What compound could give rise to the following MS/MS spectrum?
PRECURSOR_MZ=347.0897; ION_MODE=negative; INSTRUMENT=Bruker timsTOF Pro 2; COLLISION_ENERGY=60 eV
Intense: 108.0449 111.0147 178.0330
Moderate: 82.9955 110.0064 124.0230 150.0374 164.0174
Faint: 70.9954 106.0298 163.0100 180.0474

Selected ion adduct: [M-H]-. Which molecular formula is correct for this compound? C17H20N2O2S2. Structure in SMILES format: Cc1cc(NC(=O)C2CC2)sc1C(=O)N(C)C(C)c1cccs1.
